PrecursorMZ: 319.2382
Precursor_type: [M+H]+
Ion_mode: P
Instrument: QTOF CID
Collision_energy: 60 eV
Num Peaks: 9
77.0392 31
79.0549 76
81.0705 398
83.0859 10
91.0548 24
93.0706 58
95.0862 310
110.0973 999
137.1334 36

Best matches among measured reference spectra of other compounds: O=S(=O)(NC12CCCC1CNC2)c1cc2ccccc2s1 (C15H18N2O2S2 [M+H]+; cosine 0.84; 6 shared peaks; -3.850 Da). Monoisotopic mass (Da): 318.2307. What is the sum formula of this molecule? C19H30N2O2. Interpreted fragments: 110.0973 C7H12N+; 95.0862 C7H11+; 93.0706 C7H9+; 81.0705 C6H9+; 79.0549 C6H7+. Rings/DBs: 6. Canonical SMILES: NC(=O)C1C2CCCC2CN1C(=O)C1CCC2CCCCC2C1. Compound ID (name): 2-(decahydronaphthalene-2-carbonyl)-octahydrocyclopenta[c]pyrrole-1-carboxamide.
